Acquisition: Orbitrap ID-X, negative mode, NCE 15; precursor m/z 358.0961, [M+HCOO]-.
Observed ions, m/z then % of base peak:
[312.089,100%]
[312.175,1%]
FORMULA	C17H16ClN3O
NAME	3-(1H-1,3-BENZODIAZOL-5-YL)-N-(3-CHLORO-4-METHYLPHENYL)PROPANAMIDE
SMILES	C(Cc1ccc2nc[nH]c2c1)C(=O)Nc1ccc(C)c(Cl)c1
